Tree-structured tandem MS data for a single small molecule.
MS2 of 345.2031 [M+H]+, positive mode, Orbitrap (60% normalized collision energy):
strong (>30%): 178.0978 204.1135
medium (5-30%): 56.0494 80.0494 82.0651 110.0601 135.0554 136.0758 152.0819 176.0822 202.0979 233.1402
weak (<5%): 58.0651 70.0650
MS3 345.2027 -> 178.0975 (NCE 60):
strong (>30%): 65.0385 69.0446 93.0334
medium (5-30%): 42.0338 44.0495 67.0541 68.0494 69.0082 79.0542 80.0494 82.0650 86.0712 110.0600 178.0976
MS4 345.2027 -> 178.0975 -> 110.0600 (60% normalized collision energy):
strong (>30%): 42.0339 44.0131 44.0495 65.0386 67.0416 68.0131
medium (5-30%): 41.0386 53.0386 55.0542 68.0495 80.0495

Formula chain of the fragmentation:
C17H25N6O2+ -(C8H13N3O)-> C9H12N3O+ -(C3H4N2)-> C6H8NO+
Formula	C17H24N6O2
Smiles	CC(C)c1noc(CN2CCN(c3nc(C4CC4)cc(=O)[nH]3)CC2)n1
